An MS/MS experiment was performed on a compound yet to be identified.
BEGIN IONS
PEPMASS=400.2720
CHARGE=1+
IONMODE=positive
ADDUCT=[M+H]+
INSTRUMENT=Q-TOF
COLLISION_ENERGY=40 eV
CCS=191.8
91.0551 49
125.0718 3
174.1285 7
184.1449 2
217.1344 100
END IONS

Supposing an [M+H]+ ion, M works out to 400.2720 - 1.0073 = 399.2647 Da.
31 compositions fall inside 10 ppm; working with C22H33N5O2 (+3.3 ppm; RDBE 9).
Working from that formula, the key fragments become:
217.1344 C13H17N2O+, loss of C9H17N3O
174.1285 C12H16N+, loss of C10H18N4O2
91.0551 C7H7+, loss of C15H27N5O2; benzyl/tropylium
Substructures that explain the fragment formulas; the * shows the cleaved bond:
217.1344 *C(=O)NC1CCCN(Cc2ccccc2)C1
174.1285 *C1CCCN(Cc2ccccc2)C1
91.0551 *Cc1ccccc1
In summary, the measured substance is CC(C)N1C(=O)NC2CN(C(=O)NC3CCCN(Cc4ccccc4)C3)CCC21, of composition C22H33N5O2.
